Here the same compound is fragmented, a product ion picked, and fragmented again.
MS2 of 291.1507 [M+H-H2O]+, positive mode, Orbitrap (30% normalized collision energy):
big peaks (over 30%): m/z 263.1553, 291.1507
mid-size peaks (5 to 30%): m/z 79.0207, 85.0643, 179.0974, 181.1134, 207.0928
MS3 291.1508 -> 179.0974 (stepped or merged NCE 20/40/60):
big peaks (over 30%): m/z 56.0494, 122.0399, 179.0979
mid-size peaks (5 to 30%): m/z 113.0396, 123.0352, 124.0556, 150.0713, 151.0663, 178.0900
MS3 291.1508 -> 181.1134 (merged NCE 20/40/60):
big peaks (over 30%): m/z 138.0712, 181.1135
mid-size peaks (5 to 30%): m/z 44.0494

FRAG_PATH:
C16H20FN2O2+ -(C6H8O2)-> C10H12FN2+
C16H20FN2O2+ -(C6H6O2)-> C10H14FN2+
formula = C16H21FN2O3
smiles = CC(CC(=O)O)CC(=O)N1CCN(c2ccc(F)cc2)CC1
